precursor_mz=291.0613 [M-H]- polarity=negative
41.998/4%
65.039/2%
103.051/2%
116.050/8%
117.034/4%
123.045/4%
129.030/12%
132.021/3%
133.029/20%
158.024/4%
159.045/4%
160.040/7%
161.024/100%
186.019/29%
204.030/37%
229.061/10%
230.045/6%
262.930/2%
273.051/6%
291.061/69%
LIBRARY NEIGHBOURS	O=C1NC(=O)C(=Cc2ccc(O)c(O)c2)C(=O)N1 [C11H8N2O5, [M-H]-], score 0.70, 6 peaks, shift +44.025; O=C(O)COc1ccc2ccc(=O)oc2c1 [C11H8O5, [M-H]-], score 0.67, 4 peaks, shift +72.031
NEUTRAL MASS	292.0695
CANDIDATE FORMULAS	C9H16F3O5P (-0.6 ppm), C7H13FN8S2 (-1.0 ppm), C13H12N2O6 (-3.3 ppm), C9H8F4N6O (-3.4 ppm), C19H10F2O (-4.8 ppm); 26 CHNOPSFCl formulas within 5 ppm
FORMULA	C13H12N2O6
FRAGMENTS	204.030 C10H6NO4-; 186.019 C10H4NO3-; 161.024 C9H5O3-; 133.029 C8H5O2-; 129.030 C4H5N2O3-
DIAGNOSTIC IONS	41.998 = cyanate
RDBE	9
SMILES	NC(CNC(=O)c1cc2ccc(O)cc2oc1=O)C(=O)O
NAME	HADA
INSTRUMENT	Orbitrap ID-X
COLLISION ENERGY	NCE 20/30/60 merged
